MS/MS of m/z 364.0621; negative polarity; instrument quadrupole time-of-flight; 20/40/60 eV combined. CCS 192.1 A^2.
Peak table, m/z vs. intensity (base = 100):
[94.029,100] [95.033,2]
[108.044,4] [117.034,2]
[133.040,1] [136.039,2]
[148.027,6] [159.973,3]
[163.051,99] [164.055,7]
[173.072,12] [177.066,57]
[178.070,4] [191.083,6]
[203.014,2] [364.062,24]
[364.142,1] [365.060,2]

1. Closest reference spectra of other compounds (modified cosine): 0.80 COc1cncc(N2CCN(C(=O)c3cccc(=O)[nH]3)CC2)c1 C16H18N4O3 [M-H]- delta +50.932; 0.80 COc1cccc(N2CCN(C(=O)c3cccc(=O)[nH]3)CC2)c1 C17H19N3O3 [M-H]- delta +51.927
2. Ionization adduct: [M-H]-
3. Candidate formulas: C10H18F3N3O4S2 (+0.8 ppm), C17H17Cl2N3O2 (-1.1 ppm), C12H13F6NO5 (-1.1 ppm), C18H9F2N5O2 (-8.4 ppm), C13H20ClF4NS2 (+8.7 ppm); 126 CHNOPSFCl formulas within 10 ppm
4. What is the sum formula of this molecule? C17H17Cl2N3O2
5. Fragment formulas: 191.083 C10H11N2O2-, 177.066 C9H9N2O2-, 173.072 C10H9N2O-, 163.051 C8H7N2O2-, 94.029 C5H4NO-
6. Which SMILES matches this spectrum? N1(c2cc(Cl)ccc2Cl)CCN(C(=O)c2cccc(=O)[nH]2)C(C)C1
